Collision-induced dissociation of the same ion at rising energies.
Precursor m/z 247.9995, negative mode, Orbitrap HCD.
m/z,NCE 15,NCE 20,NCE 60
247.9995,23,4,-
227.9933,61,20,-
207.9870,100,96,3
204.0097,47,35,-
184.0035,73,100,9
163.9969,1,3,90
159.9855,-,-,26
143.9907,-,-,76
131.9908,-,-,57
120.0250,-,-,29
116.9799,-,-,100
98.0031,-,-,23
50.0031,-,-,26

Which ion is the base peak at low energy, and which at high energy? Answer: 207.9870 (C9H3FNO2S-) and 116.9799 (C7HS-), respectively.
ADDUCT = [M-H]-
FRAGMENTS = 227.9933 C9H4F2NO2S-, 207.9870 C9H3FNO2S-, 204.0097 C8H5F3NS-, 184.0035 C8H4F2NS-, 159.9855 C8H2NOS-, 116.9799 C7HS-
FORMULA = C9H6F3NO2S
NAME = 4-(2,2,2-trifluoroethyl)-4H-thieno[3,2-b]pyrrole-5-carboxylic acid
SMILES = FC(F)(F)Cn1c(C(=O)O)cc2sccc21
